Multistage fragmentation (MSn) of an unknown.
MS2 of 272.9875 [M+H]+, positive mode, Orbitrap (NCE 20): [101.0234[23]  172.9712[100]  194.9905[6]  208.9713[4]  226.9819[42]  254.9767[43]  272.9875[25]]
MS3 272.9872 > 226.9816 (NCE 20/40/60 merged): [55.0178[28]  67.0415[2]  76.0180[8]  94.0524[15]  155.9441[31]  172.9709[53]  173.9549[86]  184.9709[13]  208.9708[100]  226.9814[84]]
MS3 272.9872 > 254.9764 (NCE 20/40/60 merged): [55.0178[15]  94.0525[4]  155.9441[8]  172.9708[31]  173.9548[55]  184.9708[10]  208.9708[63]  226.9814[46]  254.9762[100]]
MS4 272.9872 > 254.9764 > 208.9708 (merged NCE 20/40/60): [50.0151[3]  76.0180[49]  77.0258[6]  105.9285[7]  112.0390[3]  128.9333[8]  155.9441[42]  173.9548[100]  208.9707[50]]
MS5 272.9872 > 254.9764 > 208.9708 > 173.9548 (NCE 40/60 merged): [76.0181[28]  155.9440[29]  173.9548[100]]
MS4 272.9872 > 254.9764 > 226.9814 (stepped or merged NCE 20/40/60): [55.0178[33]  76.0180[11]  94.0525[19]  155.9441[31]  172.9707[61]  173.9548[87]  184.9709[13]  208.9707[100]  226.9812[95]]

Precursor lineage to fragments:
C9H10BrN2O3+ -(CH2O2)-> C8H8BrN2O+
C9H10BrN2O3+ -(H2O)-> C9H8BrN2O2+ -(CH2O2)-> C8H6BrN2+
C9H10BrN2O3+ -(H2O)-> C9H8BrN2O2+ -(CO)-> C8H8BrN2O+
- What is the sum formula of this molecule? C9H9BrN2O3
- Suggested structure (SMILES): C(=O)(CCC(=O)O)Nc1ccc(Br)cn1
- Annotated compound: Bikinin
